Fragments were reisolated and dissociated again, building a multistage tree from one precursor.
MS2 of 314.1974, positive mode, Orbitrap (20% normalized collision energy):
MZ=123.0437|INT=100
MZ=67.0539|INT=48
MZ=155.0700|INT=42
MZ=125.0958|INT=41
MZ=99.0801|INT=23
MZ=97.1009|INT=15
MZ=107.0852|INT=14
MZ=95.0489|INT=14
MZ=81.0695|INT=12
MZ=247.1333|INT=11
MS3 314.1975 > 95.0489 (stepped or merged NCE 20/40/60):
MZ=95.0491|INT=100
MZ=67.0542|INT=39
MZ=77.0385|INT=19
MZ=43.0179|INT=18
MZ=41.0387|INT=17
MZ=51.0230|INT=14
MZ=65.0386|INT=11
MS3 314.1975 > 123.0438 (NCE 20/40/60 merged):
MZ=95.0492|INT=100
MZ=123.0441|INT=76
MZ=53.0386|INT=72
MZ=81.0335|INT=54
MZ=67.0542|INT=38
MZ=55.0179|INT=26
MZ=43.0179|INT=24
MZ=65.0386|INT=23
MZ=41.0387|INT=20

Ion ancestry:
C16H28NO5+ -(C10H21NO4)-> C6H7O+
C16H28NO5+ -(C9H21NO3)-> C7H7O2+
adduct	[M+NH4]+
formula	C16H24O5
name	Ovalicin
smiles	COC1C(=O)CCC2(CO2)C1(O)C1(C)OC1CC=C(C)C
reported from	Pseudallescheria boydii
